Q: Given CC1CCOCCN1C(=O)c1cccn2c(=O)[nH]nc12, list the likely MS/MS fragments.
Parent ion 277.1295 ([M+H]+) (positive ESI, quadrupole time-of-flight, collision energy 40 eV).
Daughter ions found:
moderate (5–30 %):
78.035 [C5H4N+] 106.030 [C6H4NO+] 118.041 [C6H4N3+] 134.036 [C6H4N3O+] 180.041
intense (> 30 %):
161.047 [C7H5N4O+] 162.031 [C7H4N3O2+] 205.073 [C9H9N4O2+]
